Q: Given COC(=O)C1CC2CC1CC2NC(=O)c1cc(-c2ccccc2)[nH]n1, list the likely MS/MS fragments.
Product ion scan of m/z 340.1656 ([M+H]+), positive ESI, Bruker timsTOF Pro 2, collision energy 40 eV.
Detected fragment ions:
87.044 ... 6.5
93.070 ... 5.6
110.096 ... 2.2
116.050 ... 2.9
121.065 ... 2.6
170.072 ... 4.4
171.056 ... 100.0
